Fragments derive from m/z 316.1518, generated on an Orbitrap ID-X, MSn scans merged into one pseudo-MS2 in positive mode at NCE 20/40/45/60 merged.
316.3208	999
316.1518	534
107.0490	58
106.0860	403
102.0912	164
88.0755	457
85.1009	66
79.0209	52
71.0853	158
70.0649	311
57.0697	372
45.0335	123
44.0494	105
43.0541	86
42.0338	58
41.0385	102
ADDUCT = [M+Na]+
FORMULA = C16H23NO4
FRAGMENTS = 102.0912 C5H12NO+, 88.0755 C4H10NO+, 71.0853 C5H11+, 70.0649 C4H8N+, 57.0697 C4H9+, 45.0335 C2H5O+, 44.0494 C2H6N+, 41.0385 C3H5+
RDBE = 6
GROUPS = ester; amide; phenol; methoxy; benzene ring
NAME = Defensamide
SMILES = CCCCCC(=O)NC(Cc1ccc(O)cc1)C(=O)OC
